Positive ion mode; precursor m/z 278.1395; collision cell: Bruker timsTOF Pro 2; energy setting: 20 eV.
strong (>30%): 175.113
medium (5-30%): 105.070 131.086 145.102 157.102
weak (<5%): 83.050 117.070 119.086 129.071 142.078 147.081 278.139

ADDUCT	[M+H]+
FORMULA	C15H19NO4
SMILES	Cc1ccccc1C1(C(=O)NCC(=O)O)CCOCC1
NAME	2-{[4-(2-methylphenyl)oxan-4-yl]formamido}acetic acid
